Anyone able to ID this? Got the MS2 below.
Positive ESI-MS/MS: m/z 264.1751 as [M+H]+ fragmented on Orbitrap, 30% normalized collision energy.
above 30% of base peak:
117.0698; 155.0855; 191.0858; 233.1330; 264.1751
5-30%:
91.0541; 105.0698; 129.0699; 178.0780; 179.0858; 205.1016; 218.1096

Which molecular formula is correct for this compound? C19H21N. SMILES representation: CNCCCC1c2ccccc2C=Cc2ccccc21. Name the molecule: protriptyline.
